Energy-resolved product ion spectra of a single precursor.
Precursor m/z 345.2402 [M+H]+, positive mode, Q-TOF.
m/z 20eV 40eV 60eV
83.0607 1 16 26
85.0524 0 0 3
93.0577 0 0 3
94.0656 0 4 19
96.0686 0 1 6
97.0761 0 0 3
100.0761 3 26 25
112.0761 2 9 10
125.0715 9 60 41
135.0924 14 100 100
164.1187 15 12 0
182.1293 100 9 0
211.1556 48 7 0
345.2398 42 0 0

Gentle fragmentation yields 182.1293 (C9H16N3O+) as the main ion, while stronger fragmentation makes 135.0924 (C8H11N2+) the main ion.
What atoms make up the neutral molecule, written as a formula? C18H28N6O. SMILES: Cc1ncc(C(C)NCC2OCCN(C)C2c2cncn2C)c(C)n1.
